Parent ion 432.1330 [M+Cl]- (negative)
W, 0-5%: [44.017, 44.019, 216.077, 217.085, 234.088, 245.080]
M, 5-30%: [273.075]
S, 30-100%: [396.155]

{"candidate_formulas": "C21H23N3O5 (-0.4 ppm), C22H19N7O (-3.8 ppm), C12H22F3N9OS (+4.0 ppm), C9H26F3N9OS2 (-4.5 ppm); 53 CHNOPSFCl formulas within 5 ppm", "formula": "C21H23N3O5", "smiles": "O=C(c1cccc(Nc2c(NC(CC)c3ccc(C)o3)c(=O)c2=O)c1O)N(C)C", "name": "Navarixin", "instrument": "Orbitrap ID-X", "collision_energy": "20% (normalized)"}
